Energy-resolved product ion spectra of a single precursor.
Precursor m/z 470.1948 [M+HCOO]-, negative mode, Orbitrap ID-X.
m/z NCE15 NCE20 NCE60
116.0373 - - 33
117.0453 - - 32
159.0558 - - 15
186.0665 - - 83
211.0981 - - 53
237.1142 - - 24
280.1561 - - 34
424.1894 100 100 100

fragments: 424.1894 C24H22N7O-, 280.1561 C16H18N5-, 237.1142 C14H13N4-, 211.0981 C12H11N4-, 186.0665 C10H8N3O-, 159.0558 C9H7N2O-, 117.0453 C7H5N2-, 116.0373 C7H4N2-
formula: C24H23N7O
smiles: O=C(c1ccc2nc[nH]c2c1)N1CCN(c2nc(-c3ccccn3)nc3c2CCC3)CC1
